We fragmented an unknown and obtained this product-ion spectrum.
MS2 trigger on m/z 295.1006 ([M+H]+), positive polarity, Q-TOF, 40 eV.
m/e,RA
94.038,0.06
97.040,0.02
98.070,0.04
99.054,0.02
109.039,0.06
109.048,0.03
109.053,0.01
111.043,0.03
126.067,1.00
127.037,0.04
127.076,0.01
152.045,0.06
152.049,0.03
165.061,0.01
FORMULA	C13H12F2N4O2
NAME	1-[(2,5-difluorophenyl)methyl]-3-(4-methyl-3-oxo-3,4-dihydropyrazin-2-yl)urea
SMILES	Cn1ccnc(NC(=O)NCc2cc(F)ccc2F)c1=O
